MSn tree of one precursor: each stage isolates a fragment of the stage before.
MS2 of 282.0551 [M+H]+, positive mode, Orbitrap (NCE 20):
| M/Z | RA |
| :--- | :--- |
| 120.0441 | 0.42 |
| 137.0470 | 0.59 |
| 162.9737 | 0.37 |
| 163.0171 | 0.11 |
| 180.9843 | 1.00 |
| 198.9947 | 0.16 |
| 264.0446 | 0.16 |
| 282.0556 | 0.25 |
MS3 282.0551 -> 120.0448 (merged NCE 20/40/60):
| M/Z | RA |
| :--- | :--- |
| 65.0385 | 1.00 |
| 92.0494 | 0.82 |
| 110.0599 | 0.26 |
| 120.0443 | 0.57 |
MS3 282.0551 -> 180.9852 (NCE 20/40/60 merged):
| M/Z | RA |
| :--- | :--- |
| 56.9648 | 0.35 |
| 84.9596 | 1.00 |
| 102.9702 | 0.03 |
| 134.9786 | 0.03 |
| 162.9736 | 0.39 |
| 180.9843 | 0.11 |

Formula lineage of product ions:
C11H12N3O4S+ -(C4H6N2O3S)-> C7H6NO+
FORMULA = C11H11N3O4S
SMILES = Cn1ccc(S(=O)(=O)Nc2cccc(C(=O)O)c2)n1
